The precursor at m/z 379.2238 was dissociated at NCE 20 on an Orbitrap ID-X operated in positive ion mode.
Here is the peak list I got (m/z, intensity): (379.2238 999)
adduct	[M+H]+
candidate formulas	C21H26N6O (-0.8 ppm), C19H35ClO5 (-2.1 ppm), C18H27FN6O2 (-3.8 ppm), C20H30F4O2 (-4.4 ppm); 23 CHNOPSFCl formulas within 5 ppm
formula	C21H26N6O
precursor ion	C21H27N6O+
